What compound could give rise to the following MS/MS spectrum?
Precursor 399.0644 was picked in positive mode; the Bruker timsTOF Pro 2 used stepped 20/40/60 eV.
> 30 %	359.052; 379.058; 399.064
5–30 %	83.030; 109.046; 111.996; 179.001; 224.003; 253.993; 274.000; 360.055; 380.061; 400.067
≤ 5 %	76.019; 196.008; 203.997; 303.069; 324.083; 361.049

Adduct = [M+H]+
Neutral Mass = 398.0558
Precursor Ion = C17H12ClF4N4O+
Fragments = 379.058 C17H11ClF3N4O+; 359.052 C17H10ClF2N4O+; 324.083 C17H10F2N4O+; 274.000 C10H4ClF3N3O+; 253.993 C10H3ClF2N3O+
Neutral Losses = FH (hydrogen fluoride) to 379.058
Formula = C17H11ClF4N4O
Rdbe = 12
Groups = amide; benzene ring; pyridine; pyrazole; trifluoromethyl; aryl fluoride; aryl chloride
Smiles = Cc1ccc(F)c(NC(=O)c2cnn(-c3ncccc3Cl)c2C(F)(F)F)c1
